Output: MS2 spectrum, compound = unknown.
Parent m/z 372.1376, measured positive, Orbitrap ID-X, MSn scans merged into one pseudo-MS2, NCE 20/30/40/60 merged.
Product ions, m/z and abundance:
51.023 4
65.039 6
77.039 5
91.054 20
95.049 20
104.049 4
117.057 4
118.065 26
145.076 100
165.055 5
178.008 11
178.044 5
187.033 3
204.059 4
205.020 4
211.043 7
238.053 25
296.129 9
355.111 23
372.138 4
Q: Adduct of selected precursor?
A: [M+H]+
Q: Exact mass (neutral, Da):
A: 371.1304
Q: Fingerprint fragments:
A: 91.054 = benzyl/tropylium, 77.039 = phenyl
Q: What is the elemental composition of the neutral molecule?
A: C19H21N3O3S
Q: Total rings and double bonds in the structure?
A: 11
Q: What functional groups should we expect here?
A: methoxy, benzene ring
Q: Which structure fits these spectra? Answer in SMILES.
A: COc1cc(C2CC(c3ccccc3)=NN2C(N)=S)cc(OC)c1OC
